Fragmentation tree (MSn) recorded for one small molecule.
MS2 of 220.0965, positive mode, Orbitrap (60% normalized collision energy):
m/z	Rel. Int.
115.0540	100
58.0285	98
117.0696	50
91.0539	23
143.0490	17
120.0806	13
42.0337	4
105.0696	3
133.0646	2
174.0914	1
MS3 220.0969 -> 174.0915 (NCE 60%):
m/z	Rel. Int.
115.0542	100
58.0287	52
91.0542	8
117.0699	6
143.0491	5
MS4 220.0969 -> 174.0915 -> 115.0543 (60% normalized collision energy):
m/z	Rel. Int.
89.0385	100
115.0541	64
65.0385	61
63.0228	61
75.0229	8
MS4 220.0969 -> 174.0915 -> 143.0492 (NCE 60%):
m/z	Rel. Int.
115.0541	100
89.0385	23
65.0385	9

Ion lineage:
C12H14NO3+ -(CH2O2)-> C11H12NO+ -(C2H5NO)-> C9H7+
C12H14NO3+ -(CH2O2)-> C11H12NO+ -(CH5N)-> C10H7O+
- How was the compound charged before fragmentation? [M+H]+
- What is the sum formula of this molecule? C12H13NO3
- Annotation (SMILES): CN1C(=O)CC(C(=O)O)C1c1ccccc1
- Annotated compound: 1-methyl-5-oxo-2-phenylpyrrolidine-3-carboxylic acid
